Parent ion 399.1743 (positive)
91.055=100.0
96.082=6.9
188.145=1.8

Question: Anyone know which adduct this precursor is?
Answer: [M+H]+
Question: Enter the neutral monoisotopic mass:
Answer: 398.1664
Question: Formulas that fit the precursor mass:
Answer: C16H32Cl2N4OS (-0.9 ppm), C22H26N2O3S (+1.5 ppm), C20H28F2N2S2 (+2.1 ppm), C14H23ClN10O2 (-6.0 ppm), C12H27ClF4N6S (+6.9 ppm); 117 CHNOPSFCl formulas within 10 ppm
Question: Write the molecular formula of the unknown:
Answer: C22H26N2O3S
Question: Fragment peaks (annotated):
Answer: 96.082 C6H10N+, 91.055 C7H7+
Question: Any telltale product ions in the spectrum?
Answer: 91.055 = benzyl/tropylium
Question: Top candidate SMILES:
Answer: CC1(C(=O)Nc2ccc3c(c2)S(=O)(=O)CC3)CCN(Cc2ccccc2)CC1
Question: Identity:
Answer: 1-benzyl-N-(1,1-dioxo-2,3-dihydro-1lambda6-benzothiophen-6-yl)-4-methylpiperidine-4-carboxamide
Question: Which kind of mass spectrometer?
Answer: Bruker timsTOF Pro 2
Question: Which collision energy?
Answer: 60 eV
Question: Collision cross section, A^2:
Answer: 207.4
